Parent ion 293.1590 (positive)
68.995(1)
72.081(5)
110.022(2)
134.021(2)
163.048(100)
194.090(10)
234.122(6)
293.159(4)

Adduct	[M+H]+
Neutral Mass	292.1511
Candidate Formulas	C12H19F3N4O (+2.1 ppm), C10H16N10O (+3.0 ppm), C14H25FO3S (+3.0 ppm), C9H21ClN8O (-3.3 ppm), C15H18F2N4 (+6.1 ppm); 16 CHNOPSFCl formulas within 10 ppm
Formula	C12H19F3N4O
Smiles	CCCC(N)C(=O)N(C)Cc1cn(C)nc1C(F)(F)F
Instrument	Bruker timsTOF Pro 2
Collision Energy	stepped 20/40/60 eV
Ccs	163.9
